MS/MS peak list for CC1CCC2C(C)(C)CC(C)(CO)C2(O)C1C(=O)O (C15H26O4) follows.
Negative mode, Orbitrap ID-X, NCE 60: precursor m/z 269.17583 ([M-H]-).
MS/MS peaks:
msms <- data.frame(Mz = c(109.06593, 125.09724, 135.08168, 151.11288, 164.12065, 179.14398, 195.17516, 239.16456),
  ab = c(3, 3, 3, 16, 3, 100, 6, 14),
  ann = c("C7H9O-", "C8H13O-", "C9H11O-", "C10H15O-", "C11H16O-", "C12H19O-", "C13H23O-", "C14H23O3-"))
